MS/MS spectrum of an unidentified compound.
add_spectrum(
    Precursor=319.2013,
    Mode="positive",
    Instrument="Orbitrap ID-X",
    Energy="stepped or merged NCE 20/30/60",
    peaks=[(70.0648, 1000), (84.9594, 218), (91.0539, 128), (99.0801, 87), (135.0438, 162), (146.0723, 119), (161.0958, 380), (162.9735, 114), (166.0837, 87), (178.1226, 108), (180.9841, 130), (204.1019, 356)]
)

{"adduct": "[M+H]+", "neutral_mass": "318.1943", "precursor_ion": "C18H27N2O3+", "fragments": "204.1019 C12H14NO2+; 161.0958 C11H13O+; 146.0723 C10H10O+; 91.0539 C7H7+; 70.0648 C4H8N+", "diagnostic_ions": "91.0539 = benzyl/tropylium; 70.0648 = pyrrolinium (proline/pyrrolidine immonium)", "formula": "C18H26N2O3", "rdbe": "7", "groups": "methoxy, urea, benzene ring, pyrrolidine", "smiles": "COc1ccc(C2CCCN2C(=O)NCC2CCOCC2)cc1"}
